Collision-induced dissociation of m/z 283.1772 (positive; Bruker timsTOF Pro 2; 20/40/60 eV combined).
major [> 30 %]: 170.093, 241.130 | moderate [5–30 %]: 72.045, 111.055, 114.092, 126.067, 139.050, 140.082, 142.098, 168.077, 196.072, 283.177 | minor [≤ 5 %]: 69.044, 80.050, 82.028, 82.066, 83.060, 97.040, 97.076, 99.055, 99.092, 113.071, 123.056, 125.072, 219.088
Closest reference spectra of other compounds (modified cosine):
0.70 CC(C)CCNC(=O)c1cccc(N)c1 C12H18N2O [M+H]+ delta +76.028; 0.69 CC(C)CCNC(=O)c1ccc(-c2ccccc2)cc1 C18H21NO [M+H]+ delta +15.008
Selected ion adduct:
[M+H]+
Formula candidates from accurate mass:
C13H22N4O3 (+2.6 ppm), C11H24F2N4S (+3.4 ppm), C13H25ClF2N2 (+8.8 ppm); 11 CHNOPSFCl formulas within 10 ppm
Give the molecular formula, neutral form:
C13H22N4O3
Which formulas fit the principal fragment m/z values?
241.130 C10H17N4O3+; 196.072 C8H10N3O3+; 170.093 C7H12N3O2+; 168.077 C7H10N3O2+; 142.098 C6H12N3O+; 139.050 C6H7N2O2+; 126.067 C5H8N3O+; 72.045 C3H6NO+
What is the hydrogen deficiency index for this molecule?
5
Enter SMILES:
CCN(C(=O)N1CCN2C(=O)C(=O)NCC2C1)C(C)C
